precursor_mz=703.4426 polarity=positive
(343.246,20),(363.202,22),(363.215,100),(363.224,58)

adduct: [2M+Na]+
formula: C20H28N4O
instrument: Bruker timsTOF Pro 2
collision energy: 20 eV
ccs: 268.9
